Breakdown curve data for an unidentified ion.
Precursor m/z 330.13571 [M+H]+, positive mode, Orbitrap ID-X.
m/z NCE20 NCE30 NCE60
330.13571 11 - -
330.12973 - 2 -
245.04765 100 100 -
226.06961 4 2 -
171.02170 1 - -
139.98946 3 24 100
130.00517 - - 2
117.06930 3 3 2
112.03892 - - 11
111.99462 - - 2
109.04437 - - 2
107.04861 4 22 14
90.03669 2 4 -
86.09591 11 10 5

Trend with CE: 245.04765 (C13H10ClN2O+) dominant early, 139.98946 (C6H3ClNO+) dominant late.
FRAGMENTS	245.04765 C13H10ClN2O+; 139.98946 C6H3ClNO+; 86.09591 C5H12N+
FORMULA	C18H20ClN3O
SMILES	O=C(Nc1ccc(CN2CCCCC2)cc1)c1cccnc1Cl
